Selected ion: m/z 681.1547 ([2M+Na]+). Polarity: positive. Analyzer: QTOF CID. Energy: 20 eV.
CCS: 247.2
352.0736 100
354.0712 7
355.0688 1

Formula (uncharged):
C16H15N3O3S
RDBE:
11
